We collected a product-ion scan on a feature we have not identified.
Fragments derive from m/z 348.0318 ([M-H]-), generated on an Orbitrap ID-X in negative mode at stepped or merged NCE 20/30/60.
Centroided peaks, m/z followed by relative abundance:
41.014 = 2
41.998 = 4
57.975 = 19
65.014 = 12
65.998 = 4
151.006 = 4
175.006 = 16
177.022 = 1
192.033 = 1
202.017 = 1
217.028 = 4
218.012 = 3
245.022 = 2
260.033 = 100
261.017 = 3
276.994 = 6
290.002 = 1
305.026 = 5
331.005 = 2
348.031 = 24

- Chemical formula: C14H12ClN5O2S
- Please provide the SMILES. c12nc(SC(C)C(N)=O)[nH]c(=O)c1cnn2-c1cccc(Cl)c1
- What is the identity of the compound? HS38
